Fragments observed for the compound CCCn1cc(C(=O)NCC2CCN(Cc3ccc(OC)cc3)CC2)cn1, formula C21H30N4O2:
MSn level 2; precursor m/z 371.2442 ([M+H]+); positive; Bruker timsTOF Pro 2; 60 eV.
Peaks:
| m/z | rel. int. | ion |
|---|---|---|
| 77.0397 | 9 | C6H5+ |
| 78.0472 | 6 | C6H6+ |
| 91.0552 | 10 | C7H7+ |
| 106.0421 | 2 |  |
| 121.0656 | 100 | C8H9O+ |
